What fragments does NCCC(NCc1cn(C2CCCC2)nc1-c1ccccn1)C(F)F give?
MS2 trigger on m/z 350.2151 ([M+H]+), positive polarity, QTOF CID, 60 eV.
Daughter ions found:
- STRONG (above 30% of base peak): 130.0661 158.0719
- MEDIUM (5-30%): 77.0392 103.0548 226.1348
- WEAK (below 5%): 78.0342 128.0503 131.0613
